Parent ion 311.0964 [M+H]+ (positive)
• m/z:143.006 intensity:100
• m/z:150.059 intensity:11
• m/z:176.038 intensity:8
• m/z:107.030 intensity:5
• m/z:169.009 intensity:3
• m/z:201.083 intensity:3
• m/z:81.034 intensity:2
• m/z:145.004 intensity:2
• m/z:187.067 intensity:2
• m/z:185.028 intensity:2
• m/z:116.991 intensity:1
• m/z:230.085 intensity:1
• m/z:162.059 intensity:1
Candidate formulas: C15H16ClFN2O2 (+2.2 ppm), C13H15FN4O2S (-2.7 ppm), C8H18N6O3S2 (+3.0 ppm), C9H17F3O8 (+5.1 ppm); 56 CHNOPSFCl formulas within 10 ppm
Top-ranked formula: C15H16ClFN2O2
Label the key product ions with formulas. 150.059 C8H7FN2+; 143.006 C7H5ClF+; 107.030 C7H4F+
Report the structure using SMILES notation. CCOC1CC(c2nc(Cc3cccc(Cl)c3F)no2)C1
Instrument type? Bruker timsTOF Pro 2
Which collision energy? 40 eV
Collision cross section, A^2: 163.6
